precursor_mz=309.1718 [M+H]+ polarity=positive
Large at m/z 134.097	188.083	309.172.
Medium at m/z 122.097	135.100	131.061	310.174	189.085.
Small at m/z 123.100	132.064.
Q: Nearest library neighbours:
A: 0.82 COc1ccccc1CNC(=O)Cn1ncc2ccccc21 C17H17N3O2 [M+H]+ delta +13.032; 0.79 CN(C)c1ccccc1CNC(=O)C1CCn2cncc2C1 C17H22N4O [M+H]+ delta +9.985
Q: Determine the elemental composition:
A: C18H20N4O
Q: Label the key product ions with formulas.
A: 188.083 C10H10N3O+; 134.097 C9H12N+; 131.061 C8H7N2+; 122.097 C8H12N+
Q: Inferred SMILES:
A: CN(C)c1ccccc1CNC(=O)Cn1ncc2ccccc21
Q: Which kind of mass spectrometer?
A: Bruker timsTOF Pro 2
Q: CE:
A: 20 eV
Q: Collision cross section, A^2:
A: 174.6
